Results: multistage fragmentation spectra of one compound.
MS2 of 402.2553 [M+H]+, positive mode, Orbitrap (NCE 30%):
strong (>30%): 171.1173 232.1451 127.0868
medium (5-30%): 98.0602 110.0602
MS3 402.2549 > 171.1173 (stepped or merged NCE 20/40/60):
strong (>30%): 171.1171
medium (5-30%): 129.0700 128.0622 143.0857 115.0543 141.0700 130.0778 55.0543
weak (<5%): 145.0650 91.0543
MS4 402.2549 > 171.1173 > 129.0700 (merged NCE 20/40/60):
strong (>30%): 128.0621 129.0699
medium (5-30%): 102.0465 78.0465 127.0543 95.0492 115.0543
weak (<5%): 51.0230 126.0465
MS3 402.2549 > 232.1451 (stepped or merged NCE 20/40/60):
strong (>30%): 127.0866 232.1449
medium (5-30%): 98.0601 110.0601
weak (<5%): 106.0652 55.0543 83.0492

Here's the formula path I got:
C26H32N3O+ -(C13H17N3O)-> C13H15+ -(C3H6)-> C10H9+
C26H32N3O+ -(C13H14)-> C13H18N3O+
Formula: C26H31N3O
Smiles: O=C1NCN(c2ccccc2)C12CCN(C1CCC3CCCc4cccc1c43)CC2
